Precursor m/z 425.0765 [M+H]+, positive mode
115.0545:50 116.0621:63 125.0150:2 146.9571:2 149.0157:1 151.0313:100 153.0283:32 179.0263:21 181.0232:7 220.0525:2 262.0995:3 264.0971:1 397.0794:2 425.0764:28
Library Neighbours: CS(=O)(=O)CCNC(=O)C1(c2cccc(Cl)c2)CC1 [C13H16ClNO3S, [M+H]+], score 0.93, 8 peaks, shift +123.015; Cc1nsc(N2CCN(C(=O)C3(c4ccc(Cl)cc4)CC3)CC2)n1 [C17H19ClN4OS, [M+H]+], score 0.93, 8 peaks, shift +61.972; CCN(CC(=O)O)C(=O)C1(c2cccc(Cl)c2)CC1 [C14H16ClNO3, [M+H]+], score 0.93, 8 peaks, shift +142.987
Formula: C19H21ClN2O3S2
Rdbe: 10
Smiles: O=C(N1CCC(NS(=O)(=O)c2cccs2)CC1)C1(c2ccc(Cl)cc2)CC1
Instrument: Bruker timsTOF Pro 2
Collision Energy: stepped 20/40/60 eV
Ccs: 196.5
